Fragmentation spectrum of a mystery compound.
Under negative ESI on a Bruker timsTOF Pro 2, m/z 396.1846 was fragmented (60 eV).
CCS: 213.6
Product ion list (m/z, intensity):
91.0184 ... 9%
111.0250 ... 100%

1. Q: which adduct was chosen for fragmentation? [M-H]-
2. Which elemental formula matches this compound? C21H24FN5O2
3. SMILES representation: Cc1nn(C)c(C)c1-c1cc(C(=O)N2CCCC2COc2ccc(F)cc2)[nH]n1
